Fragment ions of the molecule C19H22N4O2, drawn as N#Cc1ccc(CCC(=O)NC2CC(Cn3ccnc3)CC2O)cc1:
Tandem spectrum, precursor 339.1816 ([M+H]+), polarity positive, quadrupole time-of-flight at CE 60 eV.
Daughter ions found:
strong (>30%): 77.0393 [C6H5+] 79.0549 [C6H7+] 96.0818 [C6H10N+] 103.0550 [C8H7+] 116.0504 [C8H6N+] 130.0664 [C9H8N+]
medium (5-30%): 80.0504 [C5H6N+] 81.0578 [C5H7N+]
